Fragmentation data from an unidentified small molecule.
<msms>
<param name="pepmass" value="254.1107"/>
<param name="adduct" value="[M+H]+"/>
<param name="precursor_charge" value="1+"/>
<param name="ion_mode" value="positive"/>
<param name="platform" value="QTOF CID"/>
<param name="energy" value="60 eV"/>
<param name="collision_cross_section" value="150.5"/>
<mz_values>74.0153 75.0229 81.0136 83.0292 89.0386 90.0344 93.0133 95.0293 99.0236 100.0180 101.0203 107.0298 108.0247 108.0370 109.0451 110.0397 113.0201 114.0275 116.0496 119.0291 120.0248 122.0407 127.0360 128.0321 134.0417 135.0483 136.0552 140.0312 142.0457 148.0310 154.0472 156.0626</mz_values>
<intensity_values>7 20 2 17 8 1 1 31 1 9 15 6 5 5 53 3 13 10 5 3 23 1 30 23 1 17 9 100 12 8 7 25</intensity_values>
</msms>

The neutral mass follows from [M+H]+ as 254.1107 - 1.0073 = 253.1034 Da.
Within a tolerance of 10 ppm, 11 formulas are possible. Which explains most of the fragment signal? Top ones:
C14H17ClFN +0.3 ppm, 44%
C7H19N5OS2 +1.3 ppm, 47%
C12H13F2N3O +3.0 ppm, 91%
C12H16FN3S -5.8 ppm, 48%
C15H12FN3 +7.5 ppm, 48%
m/z 140.0312 fits C12H13F2N3O (as C7H4F2N+) and rules out C15H12FN3.
Fragment-based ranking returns C12H13F2N3O; error = +3.0 ppm, RDBE = 7.
Diagnostic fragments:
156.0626 C8H8F2N+, loss of C4H6N2O
140.0312 C7H4F2N+, loss of C5H10N2O
135.0483 C8H6FN+, loss of C4H8FN2O
128.0321 C6H4F2N+, loss of C6H10N2O
127.0360 C7H5F2+, loss of C5H9N3O
120.0248 C7H3FN+, loss of C5H11FN2O
109.0451 C7H6F+, loss of C5H8FN3O; fluorobenzyl
95.0293 C6H4F+, loss of C6H10FN3O
75.0229 C6H3+, loss of C6H11F2N3O
These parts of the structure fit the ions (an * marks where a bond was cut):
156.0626 *CN(C)c1c(F)cccc1F
140.0312 *N(C)c1c(F)cccc1F
128.0321 *N(*)c1c(F)cccc1F
Spectrum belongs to N-(2-cyanoethyl)-2-[(2,6-difluorophenyl)(methyl)amino]acetamide (C12H13F2N3O); structure given as CN(CC(=O)NCCC#N)c1c(F)cccc1F.
